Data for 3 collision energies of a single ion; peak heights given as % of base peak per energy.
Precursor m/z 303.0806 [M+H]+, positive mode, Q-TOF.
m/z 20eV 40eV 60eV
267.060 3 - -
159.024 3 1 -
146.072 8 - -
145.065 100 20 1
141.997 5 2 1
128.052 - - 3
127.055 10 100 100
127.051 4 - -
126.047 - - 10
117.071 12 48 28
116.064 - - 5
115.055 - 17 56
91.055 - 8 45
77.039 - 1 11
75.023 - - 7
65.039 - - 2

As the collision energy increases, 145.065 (C10H9O+) gives way to 127.055 (C10H7+) as the dominant ion.
fragments: 145.065 C10H9O+; 127.055 C10H7+; 117.071 C9H9+; 115.055 C9H7+; 91.055 C7H7+; 77.039 C6H5+
formula: C15H14N2O3S
smiles: O=C(O)c1csc(CNC(=O)C2CC2c2ccccc2)n1
